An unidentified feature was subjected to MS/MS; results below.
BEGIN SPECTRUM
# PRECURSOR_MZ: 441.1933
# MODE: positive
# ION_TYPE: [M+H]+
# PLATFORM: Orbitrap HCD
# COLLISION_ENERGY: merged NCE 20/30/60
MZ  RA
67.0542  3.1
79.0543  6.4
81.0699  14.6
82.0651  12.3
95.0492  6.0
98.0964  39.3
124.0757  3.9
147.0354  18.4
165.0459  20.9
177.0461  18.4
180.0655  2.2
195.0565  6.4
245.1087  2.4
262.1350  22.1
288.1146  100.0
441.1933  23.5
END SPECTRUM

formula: C23H25FN4O4
smiles: COc1ccc(NC(=O)N2CCC(Cn3cnc4cc(F)ccc4c3=O)CC2)c(OC)c1
